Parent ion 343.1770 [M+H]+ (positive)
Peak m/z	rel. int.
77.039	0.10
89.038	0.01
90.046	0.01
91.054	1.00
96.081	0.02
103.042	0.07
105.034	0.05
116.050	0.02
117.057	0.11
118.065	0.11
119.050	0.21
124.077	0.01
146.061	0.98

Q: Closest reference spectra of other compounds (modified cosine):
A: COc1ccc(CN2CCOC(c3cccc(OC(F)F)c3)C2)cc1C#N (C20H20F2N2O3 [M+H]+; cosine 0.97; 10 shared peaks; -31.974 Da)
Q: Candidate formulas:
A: C13H25F3N4OS (-1.2 ppm), C18H22N4O3 (+1.6 ppm), C10H26N6O5S (+3.5 ppm), C10H27ClN8OS (-5.8 ppm), C14H18N10O (+9.4 ppm); 49 CHNOPSFCl formulas within 10 ppm
Q: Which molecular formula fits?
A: C18H22N4O3
Q: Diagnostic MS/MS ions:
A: 91.054 = benzyl/tropylium; 77.039 = phenyl
Q: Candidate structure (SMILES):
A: C(#N)c1cc(CN2CC(N3CC(C(=O)NC)CC3=O)C2)ccc1OC
Q: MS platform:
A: Bruker timsTOF Pro 2
Q: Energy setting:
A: 60 eV
Q: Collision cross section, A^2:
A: 189.4
